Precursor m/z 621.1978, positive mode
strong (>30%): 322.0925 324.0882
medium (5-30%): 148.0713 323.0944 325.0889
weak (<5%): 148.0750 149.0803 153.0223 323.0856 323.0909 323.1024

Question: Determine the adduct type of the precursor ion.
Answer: [2M+Na]+
Question: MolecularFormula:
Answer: C13H18ClN3O3
Question: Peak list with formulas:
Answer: 322.0925 C13H18ClN3NaO3+
Question: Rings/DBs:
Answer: 6
Question: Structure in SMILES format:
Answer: CCn1ncc(Cl)c1C(=O)N(CC(C)C(=O)O)C1CC1
Question: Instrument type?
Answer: Bruker timsTOF Pro 2
Question: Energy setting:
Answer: 40 eV
Question: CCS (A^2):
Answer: 223.2
